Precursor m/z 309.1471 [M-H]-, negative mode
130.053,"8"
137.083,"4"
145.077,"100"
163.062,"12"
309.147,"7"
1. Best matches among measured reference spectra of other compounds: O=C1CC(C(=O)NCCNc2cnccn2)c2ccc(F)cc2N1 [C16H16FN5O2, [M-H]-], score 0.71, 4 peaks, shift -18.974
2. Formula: C16H18N6O
3. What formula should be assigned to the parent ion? C16H17N6O-
4. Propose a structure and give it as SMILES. Cn1ccc2ccc(NC(=O)NC3CCc4ncnn4C3)cc21
5. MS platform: Bruker timsTOF Pro 2
6. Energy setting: 20 eV
7. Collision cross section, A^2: 179.3
